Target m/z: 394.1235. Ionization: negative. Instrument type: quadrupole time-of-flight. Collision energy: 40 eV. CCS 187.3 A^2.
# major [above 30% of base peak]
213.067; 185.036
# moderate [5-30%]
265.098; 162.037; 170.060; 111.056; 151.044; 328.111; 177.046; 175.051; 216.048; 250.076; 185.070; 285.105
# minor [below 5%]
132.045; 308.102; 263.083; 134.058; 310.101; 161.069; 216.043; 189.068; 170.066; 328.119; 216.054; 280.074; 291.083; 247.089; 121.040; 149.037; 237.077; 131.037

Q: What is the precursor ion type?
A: [M+HCOO]-
Q: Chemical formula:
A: C17H17F2N3O3
Q: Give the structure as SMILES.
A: NC(=O)C1CC(F)CN1C(=O)CCc1ncc(-c2ccccc2F)o1
